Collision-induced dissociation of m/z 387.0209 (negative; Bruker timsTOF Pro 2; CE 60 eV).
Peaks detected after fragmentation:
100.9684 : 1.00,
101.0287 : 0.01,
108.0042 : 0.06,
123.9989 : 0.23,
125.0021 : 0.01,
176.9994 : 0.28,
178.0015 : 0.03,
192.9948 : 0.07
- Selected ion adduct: [M-H]-
- What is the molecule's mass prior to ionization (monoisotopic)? 388.0276
- Deduce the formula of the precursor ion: C14H10F3N4O2S2-
- Product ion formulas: 176.9994 C7H4F3S-, 100.9684 CF3S-
- Fragment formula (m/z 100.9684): CF3S-
- Mass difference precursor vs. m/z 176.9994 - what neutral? C7H6N4O2S
- Molecular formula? C14H11F3N4O2S2
- Rings/DBs: 10
- Anyone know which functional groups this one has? aniline nitrogen; sulfonamide; thioether; benzene ring; pyridine; trifluoromethyl
- Top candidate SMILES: Cc1ccn2c(NS(=O)(=O)c3ccc(SC(F)(F)F)cc3)nnc2c1
